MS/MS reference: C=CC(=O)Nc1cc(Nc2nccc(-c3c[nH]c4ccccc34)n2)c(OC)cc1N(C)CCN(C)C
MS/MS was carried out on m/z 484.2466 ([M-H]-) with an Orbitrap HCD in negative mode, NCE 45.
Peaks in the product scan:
Big peaks (30-100%): 425.1722 [C24H21N6O2-]
Mid-size peaks (5-30%): 209.0828 [C12H9N4-], 411.1564 [C23H19N6O2-]
